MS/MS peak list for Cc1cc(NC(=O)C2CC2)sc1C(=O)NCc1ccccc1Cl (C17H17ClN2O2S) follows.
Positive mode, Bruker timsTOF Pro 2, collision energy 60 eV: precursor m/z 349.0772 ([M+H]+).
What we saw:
140.0170: 189; 125.0162: 999; 114.0379: 92; 112.0221: 27; 99.0001: 78; 89.0389: 156; 85.0112: 47; 81.0577: 52; 80.0498: 27
